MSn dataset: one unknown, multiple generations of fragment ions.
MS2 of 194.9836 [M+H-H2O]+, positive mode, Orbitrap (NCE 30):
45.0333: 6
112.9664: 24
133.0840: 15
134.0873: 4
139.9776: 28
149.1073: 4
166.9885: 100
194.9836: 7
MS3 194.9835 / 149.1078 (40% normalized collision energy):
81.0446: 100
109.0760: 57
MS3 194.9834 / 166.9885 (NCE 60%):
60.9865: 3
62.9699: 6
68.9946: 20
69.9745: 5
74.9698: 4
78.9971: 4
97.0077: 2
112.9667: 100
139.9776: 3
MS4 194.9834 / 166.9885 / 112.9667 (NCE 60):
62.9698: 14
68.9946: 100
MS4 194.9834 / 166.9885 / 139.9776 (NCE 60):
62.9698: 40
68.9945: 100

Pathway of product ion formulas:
C5H2F3N2OS+, minus CO gives C4H2F3N2S+, minus C2H2N2 gives C2F3S+
C5H2F3N2OS+, minus CO gives C4H2F3N2S+, minus CHN gives C3HF3NS+
What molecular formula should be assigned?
C5H3F3N2O2S
What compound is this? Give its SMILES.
Nc1nc(C(=O)O)c(C(F)(F)F)s1
